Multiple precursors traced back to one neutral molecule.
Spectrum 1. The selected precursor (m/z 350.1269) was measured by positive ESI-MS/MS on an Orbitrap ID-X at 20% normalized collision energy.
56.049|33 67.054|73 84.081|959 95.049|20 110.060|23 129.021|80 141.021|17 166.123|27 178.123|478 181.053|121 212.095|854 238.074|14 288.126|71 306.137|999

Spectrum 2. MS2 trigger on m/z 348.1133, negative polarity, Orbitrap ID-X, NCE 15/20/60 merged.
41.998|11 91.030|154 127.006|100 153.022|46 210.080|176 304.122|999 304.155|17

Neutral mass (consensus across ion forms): 349.1196 from 350.1269 as [M+H]+; 349.1206 from 348.1133 as [M-H]-
Neutral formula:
C17H20ClN3O3
Annotate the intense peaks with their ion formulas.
from the [M-H]- precursor, 304.122 C16H19ClN3O-, 210.080 C10H13ClN3-, 153.022 C7H6ClN2-, 127.006 C5H4ClN2-, 91.030 C5H3N2-
Top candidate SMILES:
O=C(O)C1(C(=O)N2CCC(Nc3ncccc3Cl)CC2)CC=CC1
